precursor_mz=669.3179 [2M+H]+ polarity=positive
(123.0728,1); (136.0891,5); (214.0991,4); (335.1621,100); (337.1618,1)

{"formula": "C18H18N6O", "precursor_ion": "C36H37N12O2+", "fragments": "335.1621 C18H19N6O+, 214.0991 C12H12N3O+", "smiles": "O=C(c1cnc2ccccc2n1)N1CCCN(c2cccnn2)CC1", "instrument": "Bruker timsTOF Pro 2", "collision_energy": "stepped 20/40/60 eV", "ccs": "244.7"}
